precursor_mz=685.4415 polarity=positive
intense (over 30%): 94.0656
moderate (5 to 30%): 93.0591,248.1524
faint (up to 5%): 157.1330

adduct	[2M+H]+
formula	C18H26N6O
fragments	248.1524 C12H18N5O+; 94.0656 C6H8N+; 93.0591 C6H7N+
smiles	CNC(=O)c1nc(C)c(C)c(N2CCC(NCc3ccn(C)c3)C2)n1
instrument	Bruker timsTOF Pro 2
collision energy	60 eV
ccs	257.1
